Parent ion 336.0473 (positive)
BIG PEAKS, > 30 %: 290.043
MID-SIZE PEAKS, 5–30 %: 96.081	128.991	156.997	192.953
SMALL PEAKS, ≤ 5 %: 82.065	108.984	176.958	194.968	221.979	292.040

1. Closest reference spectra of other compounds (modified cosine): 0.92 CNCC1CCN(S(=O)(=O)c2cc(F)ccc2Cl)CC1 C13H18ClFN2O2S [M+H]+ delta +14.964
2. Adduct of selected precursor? [M+H]+
3. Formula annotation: C13H15ClFNO4S
4. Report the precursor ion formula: C13H16ClFNO4S+
5. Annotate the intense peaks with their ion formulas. 290.043 C12H14ClFNO2S+; 192.953 C6H3ClFO2S+; 128.991 C6H3ClF+; 108.984 C6H2Cl+; 96.081 C6H10N+; 82.065 C5H8N+
6. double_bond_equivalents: 6
7. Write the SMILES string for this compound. CC1(C(=O)O)CCCN(S(=O)(=O)c2cc(F)ccc2Cl)C1
8. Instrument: Bruker timsTOF Pro 2
9. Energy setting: 20/40/60 eV combined
10. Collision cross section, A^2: 163.1
